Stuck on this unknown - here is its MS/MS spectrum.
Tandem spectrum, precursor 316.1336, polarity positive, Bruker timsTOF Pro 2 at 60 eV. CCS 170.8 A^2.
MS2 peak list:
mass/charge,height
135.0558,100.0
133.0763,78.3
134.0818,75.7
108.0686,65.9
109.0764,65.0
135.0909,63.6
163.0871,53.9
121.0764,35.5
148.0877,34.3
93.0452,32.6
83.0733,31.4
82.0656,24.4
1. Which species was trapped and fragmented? [M+H]+
2. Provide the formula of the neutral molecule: C13H21N3O4S
3. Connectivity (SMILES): CCCS(=O)(=O)N1CCCC(c2nc(C(=O)O)c(C)[nH]2)C1
